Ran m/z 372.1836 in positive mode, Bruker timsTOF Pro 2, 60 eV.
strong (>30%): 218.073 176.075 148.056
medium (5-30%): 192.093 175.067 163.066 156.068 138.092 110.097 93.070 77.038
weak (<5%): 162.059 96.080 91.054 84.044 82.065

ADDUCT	[M+H]+
CANDIDATE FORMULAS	C19H22FN5O2 (+1.5 ppm), C17H27FN3O3P (-2.9 ppm), C19H31ClNO2P (-4.8 ppm); 56 CHNOPSFCl formulas within 10 ppm
FORMULA	C19H22FN5O2
FRAGMENTS	218.073 C11H9FN3O+, 192.093 C10H11FN3+, 176.075 C10H9FN2+, 175.067 C10H8FN2+, 110.097 C7H12N+
DIAGNOSTIC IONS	91.054 = benzyl/tropylium; 77.038 = phenyl
SMILES	O=C1CCC(NC(=O)NCc2ccc(-n3ccnc3)c(F)c2)C(C2CC2)N1
